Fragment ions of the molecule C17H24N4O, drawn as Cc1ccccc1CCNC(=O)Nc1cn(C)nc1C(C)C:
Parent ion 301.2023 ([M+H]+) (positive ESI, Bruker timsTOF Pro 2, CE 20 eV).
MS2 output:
Peak m/z | 119.0860 | 124.0511 | 136.1126 | 166.0980 | 259.1558 | 301.2032
Abundance | 14 | 4 | 5 | 88 | 2 | 100
assignment | C9H11+ | C5H6N3O+ | C9H14N+ | C8H12N3O+ | C14H19N4O+ | C17H25N4O+
